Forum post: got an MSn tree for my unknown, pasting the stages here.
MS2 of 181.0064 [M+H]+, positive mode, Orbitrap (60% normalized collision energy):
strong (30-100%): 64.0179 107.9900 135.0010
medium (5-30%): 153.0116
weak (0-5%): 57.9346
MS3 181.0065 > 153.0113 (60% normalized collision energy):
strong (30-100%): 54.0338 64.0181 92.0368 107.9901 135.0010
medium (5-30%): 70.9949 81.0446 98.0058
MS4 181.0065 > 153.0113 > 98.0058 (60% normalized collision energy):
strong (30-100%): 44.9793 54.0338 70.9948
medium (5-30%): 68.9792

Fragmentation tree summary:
C7H5N2O2S+ -(CO)-> C6H5N2OS+ -(C2HNO)-> C4H4NS+
Q: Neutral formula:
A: C7H4N2O2S
Q: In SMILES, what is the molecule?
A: O=C(O)c1ncnc2sccc12
Q: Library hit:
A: thieno[2,3-d]pyrimidine-4-carboxylic acid
